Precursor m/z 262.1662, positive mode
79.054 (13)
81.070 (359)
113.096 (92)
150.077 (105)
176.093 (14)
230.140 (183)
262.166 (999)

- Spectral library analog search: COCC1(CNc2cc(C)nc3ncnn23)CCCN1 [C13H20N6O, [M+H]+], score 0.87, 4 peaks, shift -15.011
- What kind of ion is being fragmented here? [M+H]+
- Top-ranked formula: C13H19N5O
- Best-matching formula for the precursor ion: C13H20N5O+
- Can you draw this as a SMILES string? C1(Nc2ncnc3c2cnn3C)CC(OC)C1(C)C
- Instrument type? Orbitrap ID-X
- CE: NCE 20
